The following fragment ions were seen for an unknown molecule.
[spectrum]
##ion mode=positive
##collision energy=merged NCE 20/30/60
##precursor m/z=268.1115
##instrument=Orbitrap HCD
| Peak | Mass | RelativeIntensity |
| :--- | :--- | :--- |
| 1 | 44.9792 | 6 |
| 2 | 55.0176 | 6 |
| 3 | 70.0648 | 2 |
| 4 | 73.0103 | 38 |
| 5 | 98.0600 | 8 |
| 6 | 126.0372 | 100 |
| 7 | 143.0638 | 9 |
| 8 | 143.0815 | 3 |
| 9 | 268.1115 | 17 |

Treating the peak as [M+H]+ leaves a neutral of 268.1115 - 1.0073 = 267.1042 Da.
Searched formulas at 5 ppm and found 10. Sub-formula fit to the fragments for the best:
C12H17N3O2S +0.3 ppm, 100%
C7H18ClN7S +3.5 ppm, 90%
C9H18FN3O3S -4.0 ppm, 100%
C9H15F2N3O4 +4.3 ppm, 11%
Tied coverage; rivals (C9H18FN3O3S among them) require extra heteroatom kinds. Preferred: C12H17N3O2S, +0.3 ppm, RDBE 6.
Fragment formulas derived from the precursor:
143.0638 C6H11N2S+, loss of C6H7NO2
126.0372 C6H8NS+, loss of C6H10N2O2
98.0600 C5H8NO+, loss of C7H10N2OS
55.0176 C3H3O+, loss of C9H15N3OS
Spectrum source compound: Cc1cnc(C(C)NC(=O)C2CCCC(=O)N2)s1, C12H17N3O2S.
